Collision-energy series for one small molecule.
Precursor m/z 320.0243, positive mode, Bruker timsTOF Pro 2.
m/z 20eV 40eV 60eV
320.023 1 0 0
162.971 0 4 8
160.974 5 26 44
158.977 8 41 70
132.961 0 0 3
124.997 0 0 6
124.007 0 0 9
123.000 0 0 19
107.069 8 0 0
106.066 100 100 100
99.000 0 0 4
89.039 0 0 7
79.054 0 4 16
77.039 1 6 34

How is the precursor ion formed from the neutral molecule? [M+H-NH3]+. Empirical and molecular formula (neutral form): C16H14Cl2N2O2. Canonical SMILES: NC(=O)CN(C(=O)Cc1c(Cl)cccc1Cl)c1ccccc1.
